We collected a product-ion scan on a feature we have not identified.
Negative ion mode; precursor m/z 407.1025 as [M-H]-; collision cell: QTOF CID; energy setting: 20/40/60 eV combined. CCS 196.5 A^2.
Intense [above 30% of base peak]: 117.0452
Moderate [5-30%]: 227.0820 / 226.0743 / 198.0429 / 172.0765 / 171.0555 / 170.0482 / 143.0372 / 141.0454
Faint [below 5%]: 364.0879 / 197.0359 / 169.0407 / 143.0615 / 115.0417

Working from [M-H]-: M = 407.1025 + 1.0073 = 408.1098 Da.
Formula: C20H17ClN6O2, -0.9 ppm, RDBE 15 (one of 212 candidates at 10 ppm).
Main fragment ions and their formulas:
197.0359 C11H5N2O2-, loss of C9H11ClN4
172.0765 C11H10NO-, loss of C9H6ClN5O
143.0372 C7H3N4-, loss of C13H13ClN2O2
Bond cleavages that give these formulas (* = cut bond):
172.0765 *c1ccccc1-c1noc(CC)c1*
143.0372 *c1nnnn1-c1ccccc1
So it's CCc1onc(-c2ccccc2Cl)c1C(=O)NCc1nnnn1-c1ccccc1, which fits C20H17ClN6O2.
